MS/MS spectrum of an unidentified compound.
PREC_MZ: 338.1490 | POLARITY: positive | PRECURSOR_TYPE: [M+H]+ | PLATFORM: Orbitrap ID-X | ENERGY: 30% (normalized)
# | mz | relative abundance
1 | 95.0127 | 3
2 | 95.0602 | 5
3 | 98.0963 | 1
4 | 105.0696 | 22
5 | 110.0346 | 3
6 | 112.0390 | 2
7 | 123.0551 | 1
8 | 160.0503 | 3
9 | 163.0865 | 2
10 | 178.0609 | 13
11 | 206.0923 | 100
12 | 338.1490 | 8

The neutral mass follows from [M+H]+ as 338.1490 - 1.0073 = 337.1417 Da.
24 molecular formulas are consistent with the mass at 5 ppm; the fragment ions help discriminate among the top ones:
C13H20N7O2P +0.3 ppm, 100%
C12H16FN9O2 +1.9 ppm, 100%
C19H19N3O3 -2.7 ppm, 100%
Fragment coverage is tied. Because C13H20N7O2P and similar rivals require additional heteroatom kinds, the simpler C19H19N3O3 is chosen (-2.7 ppm; RDBE 12).
Fragment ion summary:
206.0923 C10H12N3O2+, loss of C9H8O
178.0609 C8H8N3O2+, loss of C11H12O
160.0503 C8H6N3O+, loss of C11H14O2
105.0696 C8H9+, loss of C11H11N3O3
95.0602 C5H7N2+, loss of C14H13NO3
Each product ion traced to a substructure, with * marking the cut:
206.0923 *N1CCC(c2noc(-c3ccco3)n2)C1
178.0609 *CC(=O)N1CCC(c2noc(*)n2)C1
105.0696 *Cc1ccccc1C
The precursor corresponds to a C19H19N3O3 species with structure Cc1ccccc1CC(=O)N1CCC(c2noc(-c3ccco3)n2)C1.
